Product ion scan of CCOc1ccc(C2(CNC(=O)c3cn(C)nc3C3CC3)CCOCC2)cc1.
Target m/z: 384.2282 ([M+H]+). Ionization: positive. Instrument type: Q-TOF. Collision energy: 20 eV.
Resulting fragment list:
384.2295:527 262.1552:26 166.0983:90 149.0715:999 121.0768:52
CCS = 197.2
